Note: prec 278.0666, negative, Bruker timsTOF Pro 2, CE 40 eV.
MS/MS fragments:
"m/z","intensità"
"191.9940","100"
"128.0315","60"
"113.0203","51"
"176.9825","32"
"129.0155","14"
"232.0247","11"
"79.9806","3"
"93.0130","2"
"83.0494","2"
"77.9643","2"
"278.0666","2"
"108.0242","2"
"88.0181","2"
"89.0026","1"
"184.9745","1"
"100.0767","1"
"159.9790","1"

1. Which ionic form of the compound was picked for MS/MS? [M-H]-
2. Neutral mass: 279.0741
3. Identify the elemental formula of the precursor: C11H14F2NO3S-
4. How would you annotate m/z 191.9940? C6H4F2NO2S-
5. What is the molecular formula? C11H15F2NO3S
6. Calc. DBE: 4
7. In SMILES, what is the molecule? CCC(CCO)NS(=O)(=O)c1ccc(F)c(F)c1
